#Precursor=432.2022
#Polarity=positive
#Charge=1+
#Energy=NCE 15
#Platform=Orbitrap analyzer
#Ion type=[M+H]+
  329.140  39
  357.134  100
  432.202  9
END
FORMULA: C24H25N5O3
FRAGMENTS: 357.134 C21H17N4O2+, 329.140 C20H17N4O+
SMILES: COCCNC(=O)Cc1c(C)n(Cc2ccccc2)c2nc(-c3ccccc3)nn2c1=O
NAME: 2-{4-BENZYL-5-METHYL-7-OXO-2-PHENYL-4H,7H-[1,2,4]TRIAZOLO[1,5-A]PYRIMIDIN-6-YL}-N-(2-METHOXYETHYL)ACETAMIDE
